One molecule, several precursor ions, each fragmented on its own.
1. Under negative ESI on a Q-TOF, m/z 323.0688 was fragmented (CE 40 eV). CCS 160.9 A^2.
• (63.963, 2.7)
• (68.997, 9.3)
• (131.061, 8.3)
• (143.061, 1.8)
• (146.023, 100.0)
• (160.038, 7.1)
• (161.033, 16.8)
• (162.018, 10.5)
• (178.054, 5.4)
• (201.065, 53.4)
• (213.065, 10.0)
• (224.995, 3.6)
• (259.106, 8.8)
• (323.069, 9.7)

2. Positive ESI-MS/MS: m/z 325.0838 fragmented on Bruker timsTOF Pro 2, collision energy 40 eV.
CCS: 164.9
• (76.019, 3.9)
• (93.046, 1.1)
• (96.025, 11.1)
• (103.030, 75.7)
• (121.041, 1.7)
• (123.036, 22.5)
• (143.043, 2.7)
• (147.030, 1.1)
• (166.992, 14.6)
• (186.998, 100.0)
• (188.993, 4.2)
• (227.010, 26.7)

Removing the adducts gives 324.0761 from 323.0688 as [M-H]-; 324.0765 from 325.0838 as [M+H]+.
Formula	C12H15F3N2O3S
Fragments	from the [M-H]- precursor, 224.995 C6H4F3N2O2S-; 178.054 C6H12NO3S-; 146.023 C6H3F3N-; 68.997 CF3-
Smiles	CC1(NS(=O)(=O)c2cccnc2C(F)(F)F)CCOCC1
